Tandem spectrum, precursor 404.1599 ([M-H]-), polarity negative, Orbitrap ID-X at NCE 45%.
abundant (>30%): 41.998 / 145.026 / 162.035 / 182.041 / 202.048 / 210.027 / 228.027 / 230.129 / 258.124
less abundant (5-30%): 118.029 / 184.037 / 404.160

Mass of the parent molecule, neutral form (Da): 405.1664. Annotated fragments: 258.124 C14H16N3O2-; 230.129 C13H16N3O-; 184.037 C9H5F3N-; 145.026 C7H4F3-; 41.998 CNO-. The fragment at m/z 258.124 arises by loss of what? C7H5F3. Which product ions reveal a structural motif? 41.998 = cyanate. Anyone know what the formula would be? C21H22F3N3O2. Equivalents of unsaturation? 11. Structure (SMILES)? O=C(CNC(=O)c1cccc(C(F)(F)F)c1)NC1CCN(Cc2ccccc2)C1.
